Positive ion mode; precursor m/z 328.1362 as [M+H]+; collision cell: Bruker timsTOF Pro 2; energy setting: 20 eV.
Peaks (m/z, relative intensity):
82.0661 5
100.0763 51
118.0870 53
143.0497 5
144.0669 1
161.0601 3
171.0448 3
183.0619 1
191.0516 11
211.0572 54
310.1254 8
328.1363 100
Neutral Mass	327.1282
Precursor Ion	C16H20F2NO4+
Formula	C16H19F2NO4
Rdbe	7
Groups	amide, alcohol, benzene ring, piperidine
Smiles	O=C(C1CC1c1ccc(OC(F)F)cc1)N1CC(O)CC(O)C1
